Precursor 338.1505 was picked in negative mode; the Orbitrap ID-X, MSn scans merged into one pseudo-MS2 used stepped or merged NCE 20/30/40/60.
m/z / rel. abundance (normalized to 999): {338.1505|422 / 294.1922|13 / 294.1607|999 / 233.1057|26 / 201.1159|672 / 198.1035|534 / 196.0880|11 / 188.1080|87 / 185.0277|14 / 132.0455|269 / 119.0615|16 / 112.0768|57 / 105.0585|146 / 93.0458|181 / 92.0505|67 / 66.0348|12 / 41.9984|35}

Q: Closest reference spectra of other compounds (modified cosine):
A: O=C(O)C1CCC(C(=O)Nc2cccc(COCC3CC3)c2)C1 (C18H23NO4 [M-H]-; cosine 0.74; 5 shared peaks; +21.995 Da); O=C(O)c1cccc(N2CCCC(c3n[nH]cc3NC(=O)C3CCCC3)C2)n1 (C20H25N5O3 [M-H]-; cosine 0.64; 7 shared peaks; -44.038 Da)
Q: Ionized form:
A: [M-H]-
Q: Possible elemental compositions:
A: C19H21N3O3 (-1.5 ppm), C13H27Cl2N5O (-4.4 ppm), C12H26FN5OS2 (+4.4 ppm); 24 CHNOPSFCl formulas within 5 ppm
Q: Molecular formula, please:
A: C19H21N3O3
Q: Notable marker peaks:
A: 41.9984 = cyanate
Q: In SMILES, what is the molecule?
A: O=C(O)c1cccc(NCc2cccc(NC(=O)C3CCCC3)c2)n1
